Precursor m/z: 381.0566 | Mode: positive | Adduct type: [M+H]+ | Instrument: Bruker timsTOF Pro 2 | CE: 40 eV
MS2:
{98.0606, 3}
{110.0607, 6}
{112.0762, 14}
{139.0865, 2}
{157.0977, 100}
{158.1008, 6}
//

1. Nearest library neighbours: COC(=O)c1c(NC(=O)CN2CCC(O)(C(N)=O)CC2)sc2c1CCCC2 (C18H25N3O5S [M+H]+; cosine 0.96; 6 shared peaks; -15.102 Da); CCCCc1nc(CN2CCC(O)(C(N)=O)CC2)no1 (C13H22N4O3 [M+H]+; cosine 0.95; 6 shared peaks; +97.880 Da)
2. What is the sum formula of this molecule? C15H17BrN4O3
3. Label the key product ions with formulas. 157.0977 C7H13N2O2+, 112.0762 C6H10NO+, 110.0607 C6H8NO+, 98.0606 C5H8NO+
4. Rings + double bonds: 9
5. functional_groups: amide; alcohol; tertiary amine; benzene ring; piperidine; aryl bromide
6. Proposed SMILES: NC(=O)C1(O)CCN(Cc2nnc(-c3ccccc3Br)o2)CC1
